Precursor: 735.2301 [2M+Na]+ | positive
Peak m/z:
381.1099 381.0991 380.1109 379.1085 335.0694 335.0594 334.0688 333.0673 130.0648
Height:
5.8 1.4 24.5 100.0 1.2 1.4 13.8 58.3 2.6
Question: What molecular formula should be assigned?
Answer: C19H20N2O3S
Question: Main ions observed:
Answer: 379.1085 C19H20N2NaO3S+
Question: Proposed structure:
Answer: CCOC(=O)c1c(NC(=O)Cc2c[nH]c3ccccc23)sc(C)c1C
Question: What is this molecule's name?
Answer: ethyl 2-[2-(1H-indol-3-yl)acetamido]-4,5-dimethylthiophene-3-carboxylate
Question: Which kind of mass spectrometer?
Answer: Bruker timsTOF Pro 2
Question: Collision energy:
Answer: 60 eV
Question: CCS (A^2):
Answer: 257.9
